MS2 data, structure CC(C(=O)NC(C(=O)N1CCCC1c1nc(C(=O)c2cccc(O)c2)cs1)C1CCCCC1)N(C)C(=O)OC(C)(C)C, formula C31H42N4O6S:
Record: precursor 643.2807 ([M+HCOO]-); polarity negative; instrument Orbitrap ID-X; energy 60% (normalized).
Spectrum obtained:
57.9753/5
111.0197/9
127.0510/100 C5H7N2O2-
145.0294/8
153.0012/5
159.0323/4
160.0402/7
170.0247/72
177.0016/15
204.0122/37 C10H6NO2S-
206.1183/8 C12H16NO2-
239.0826/8
271.0548/7 C14H11N2O2S-
273.0703/10 C14H13N2O2S-
361.1565/5
378.1820/6
